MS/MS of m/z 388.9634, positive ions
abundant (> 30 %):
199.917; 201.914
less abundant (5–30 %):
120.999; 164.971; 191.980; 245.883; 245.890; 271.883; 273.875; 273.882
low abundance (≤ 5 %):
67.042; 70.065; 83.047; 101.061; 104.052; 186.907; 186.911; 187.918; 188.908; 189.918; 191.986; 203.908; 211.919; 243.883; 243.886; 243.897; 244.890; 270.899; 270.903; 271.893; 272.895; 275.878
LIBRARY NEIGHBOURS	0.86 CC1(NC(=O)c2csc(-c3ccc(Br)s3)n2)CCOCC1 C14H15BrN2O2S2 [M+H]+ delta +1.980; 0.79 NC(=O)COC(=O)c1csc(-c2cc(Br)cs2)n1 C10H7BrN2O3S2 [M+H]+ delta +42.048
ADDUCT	[M+H]+
FORMULA	C13H13BrN2O3S2
SMILES	O=C(NC1(CO)CCOC1)c1csc(-c2ccc(Br)s2)n1
INSTRUMENT	Bruker timsTOF Pro 2
COLLISION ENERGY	60 eV
CCS	178.4
